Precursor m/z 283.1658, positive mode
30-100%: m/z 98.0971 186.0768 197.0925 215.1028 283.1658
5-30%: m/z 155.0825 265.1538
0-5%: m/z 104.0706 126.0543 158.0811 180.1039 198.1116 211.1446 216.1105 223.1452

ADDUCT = [M+H]+
FORMULA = C14H22N2O4
PRECURSOR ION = C14H23N2O4+
SMILES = CN(CCC(=O)O)C(=O)C1CC(=O)N(C2CCCC2)C1
NAME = 3-[1-(1-cyclopentyl-5-oxopyrrolidin-3-yl)-N-methylformamido]propanoic acid
INSTRUMENT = Bruker timsTOF Pro 2
COLLISION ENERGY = 20 eV
CCS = 164.2
